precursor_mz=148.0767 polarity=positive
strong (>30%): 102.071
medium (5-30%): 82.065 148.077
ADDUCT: [M+H]+
FORMULA: C6H10FNO2
GROUPS: carboxylic acid, tertiary amine, pyrrolidine
SMILES: CN1CC(F)CC1C(=O)O
INSTRUMENT: Orbitrap ID-X
COLLISION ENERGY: NCE 30
